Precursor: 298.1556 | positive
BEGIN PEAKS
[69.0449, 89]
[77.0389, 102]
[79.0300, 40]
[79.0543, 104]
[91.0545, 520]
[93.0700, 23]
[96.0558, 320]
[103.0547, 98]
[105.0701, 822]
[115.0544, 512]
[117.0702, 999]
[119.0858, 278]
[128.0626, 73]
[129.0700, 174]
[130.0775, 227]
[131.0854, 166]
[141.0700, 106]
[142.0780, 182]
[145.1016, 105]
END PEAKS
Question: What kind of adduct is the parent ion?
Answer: [M+H]+
Question: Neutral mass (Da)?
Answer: 297.1477
Question: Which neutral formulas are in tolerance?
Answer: C17H19N3O2 (+2.0 ppm), C14H23ClF3N (+4.1 ppm), C12H20ClN7 (+4.9 ppm), C11H24ClN3O4 (+9.4 ppm); 22 CHNOPSFCl formulas within 10 ppm
Question: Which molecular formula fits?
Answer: C17H19N3O2
Question: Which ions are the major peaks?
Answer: 117.0702 C9H9+, 105.0701 C8H9+, 91.0545 C7H7+
Question: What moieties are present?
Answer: amide; benzene ring
Question: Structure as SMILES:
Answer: c1cc(C2(C(=O)Nc3cnccn3)CCOCC2)ccc1C
Question: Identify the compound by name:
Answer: 4-(4-methylphenyl)-N-(pyrazin-2-yl)oxane-4-carboxamide
Question: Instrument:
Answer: Bruker timsTOF Pro 2
Question: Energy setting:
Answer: 60 eV
Question: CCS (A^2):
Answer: 178.4
